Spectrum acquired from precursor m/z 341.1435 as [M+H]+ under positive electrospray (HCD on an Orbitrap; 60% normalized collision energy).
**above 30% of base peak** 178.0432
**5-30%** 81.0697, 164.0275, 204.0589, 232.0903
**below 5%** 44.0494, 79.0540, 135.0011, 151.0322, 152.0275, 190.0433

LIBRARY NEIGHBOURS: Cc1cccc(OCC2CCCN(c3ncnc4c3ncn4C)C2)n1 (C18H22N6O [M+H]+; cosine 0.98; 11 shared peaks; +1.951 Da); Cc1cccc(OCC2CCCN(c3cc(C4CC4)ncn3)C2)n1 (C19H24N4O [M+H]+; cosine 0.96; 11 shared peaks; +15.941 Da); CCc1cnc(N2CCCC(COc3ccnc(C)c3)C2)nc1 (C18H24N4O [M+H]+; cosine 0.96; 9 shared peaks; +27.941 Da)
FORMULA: C18H20N4OS
PRECURSOR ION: C18H21N4OS+
GROUPS: pyridine, piperidine, thiophene, pyrimidine
SMILES: Cc1cccc(OCC2CCCN(c3ncnc4ccsc34)C2)n1
